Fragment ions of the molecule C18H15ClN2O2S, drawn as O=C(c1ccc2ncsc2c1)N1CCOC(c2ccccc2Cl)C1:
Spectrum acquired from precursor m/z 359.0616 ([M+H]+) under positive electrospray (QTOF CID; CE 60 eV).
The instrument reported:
90.0345:6 106.9954:7 134.0062:100[C7H4NS+] 162.0029:49 236.0526:4
CCS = 179.6
